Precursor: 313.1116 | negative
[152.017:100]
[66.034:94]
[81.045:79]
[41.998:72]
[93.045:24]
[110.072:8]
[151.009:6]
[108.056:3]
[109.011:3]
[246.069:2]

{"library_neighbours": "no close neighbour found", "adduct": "[M-H]-", "candidate_formulas": "C18H19ClN2O (+0.9 ppm), C16H18N4OS (-4.0 ppm), C17H24Cl2O (-4.9 ppm); 23 CHNOPSFCl formulas within 5 ppm", "formula": "C16H18N4OS", "fragments": "152.017 C7H6NOS-, 110.072 C5H8N3-, 108.056 C5H6N3-, 93.045 C5H5N2-, 81.045 C4H5N2-, 66.034 C4H4N-, 41.998 CNO-", "diagnostic_ions": "41.998 = cyanate", "smiles": "O=C(CC(c1ccsc1)n1cccc1)NCCc1cnc[nH]1", "instrument": "Orbitrap ID-X", "collision_energy": "60% (normalized)"}
